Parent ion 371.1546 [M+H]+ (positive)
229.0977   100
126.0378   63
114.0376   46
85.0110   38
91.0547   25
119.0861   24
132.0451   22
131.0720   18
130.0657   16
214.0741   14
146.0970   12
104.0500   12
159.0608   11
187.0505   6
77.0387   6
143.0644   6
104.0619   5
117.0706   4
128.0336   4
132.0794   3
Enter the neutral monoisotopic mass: 370.1463
Provide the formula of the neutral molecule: C19H22N4O2S
Any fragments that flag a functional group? 91.0547 = benzyl/tropylium, 77.0387 = phenyl
What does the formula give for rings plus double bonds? 11
Anyone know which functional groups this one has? amide; benzene ring; pyrazole; thiazole
Which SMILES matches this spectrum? C(=O)(NCCc1csc(C)n1)c1nn(-c2cccc(C(C)C)c2)cc1O
Which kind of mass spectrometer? Bruker timsTOF Pro 2
Collision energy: 60 eV
Collision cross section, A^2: 200.7
